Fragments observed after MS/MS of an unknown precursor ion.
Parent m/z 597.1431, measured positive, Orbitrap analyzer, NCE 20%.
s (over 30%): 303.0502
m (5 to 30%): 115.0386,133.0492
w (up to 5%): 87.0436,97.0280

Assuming [M+H]+, subtracting the adduct gives 597.1431 - 1.0073 = 596.1358 Da for the neutral.
Neutral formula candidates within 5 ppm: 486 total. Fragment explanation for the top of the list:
C23H28N6O9S2 -0.2 ppm, 100%
C34H20F4N2O4 -0.2 ppm, 100%
C32H17FN8O4 +0.2 ppm, 100%
C26H28O16 -3.2 ppm, 100%
Candidate C26H28O16 preferred (-3.2 ppm, RDBE 13); candidates such as C23H28N6O9S2 achieve the same coverage only with more heteroatom kinds.
Top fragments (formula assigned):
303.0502 C15H11O7+, loss of C11H18O9
133.0492 C5H9O4+, loss of C21H20O12
115.0386 C5H7O3+, loss of C21H22O13
Identified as O=c1c(OC2OC(CO)C(O)C(O)C2OC2OCC(O)(CO)C2O)c(-c2ccc(O)c(O)c2)oc2cc(O)cc(O)c12 (molecular formula C26H28O16).
Class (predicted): Flavonoid glycosides
